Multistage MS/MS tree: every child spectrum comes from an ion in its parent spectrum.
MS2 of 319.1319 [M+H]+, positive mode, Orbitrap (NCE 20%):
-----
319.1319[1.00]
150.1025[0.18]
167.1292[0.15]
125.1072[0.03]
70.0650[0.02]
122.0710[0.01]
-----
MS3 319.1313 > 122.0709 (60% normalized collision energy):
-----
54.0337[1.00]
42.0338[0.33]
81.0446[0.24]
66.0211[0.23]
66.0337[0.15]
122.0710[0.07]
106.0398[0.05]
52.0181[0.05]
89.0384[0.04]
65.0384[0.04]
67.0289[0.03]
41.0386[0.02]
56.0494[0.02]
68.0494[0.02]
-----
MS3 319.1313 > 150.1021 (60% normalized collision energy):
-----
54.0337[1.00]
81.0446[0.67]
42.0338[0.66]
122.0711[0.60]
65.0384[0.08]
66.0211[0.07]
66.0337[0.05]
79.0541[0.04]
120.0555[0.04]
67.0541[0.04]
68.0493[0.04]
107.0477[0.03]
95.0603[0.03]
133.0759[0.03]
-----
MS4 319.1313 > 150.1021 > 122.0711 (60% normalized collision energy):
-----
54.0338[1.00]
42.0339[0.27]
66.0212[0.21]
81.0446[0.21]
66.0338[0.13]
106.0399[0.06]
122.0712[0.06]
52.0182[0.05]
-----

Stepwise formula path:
C16H20ClN4O+ -(C10H12ClNO)-> C6H8N3+
C16H20ClN4O+ -(C8H8ClNO)-> C8H12N3+ -(C2H4)-> C6H8N3+
Question: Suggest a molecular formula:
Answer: C16H19ClN4O
Question: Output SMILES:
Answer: c1(Cl)ccc(CC(=O)NN=Cc2c(C)nn(CC)c2C)cc1
